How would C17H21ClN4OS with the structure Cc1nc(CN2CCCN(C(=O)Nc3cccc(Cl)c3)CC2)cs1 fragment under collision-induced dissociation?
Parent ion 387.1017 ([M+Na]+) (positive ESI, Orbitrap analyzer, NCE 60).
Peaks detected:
s (>30%): 155.0270, 127.0321 [C5H7N2S+]. m (5-30%): 156.0299.
